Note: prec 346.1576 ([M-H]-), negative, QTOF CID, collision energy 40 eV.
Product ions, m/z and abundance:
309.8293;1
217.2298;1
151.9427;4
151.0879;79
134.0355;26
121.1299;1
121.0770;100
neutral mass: 347.1645
precursor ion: C18H21FN3O3-
fragments: 151.0879 C8H11N2O-; 134.0355 C6H4N3O-; 121.0770 C7H9N2-
formula: C18H22FN3O3
rdbe: 9
groups: amide, methoxy, benzene ring, pyrazole, aryl fluoride
smiles: C1COCCC1c1n[nH]cc1C(=O)NC(C)c1cc(F)ccc1OC
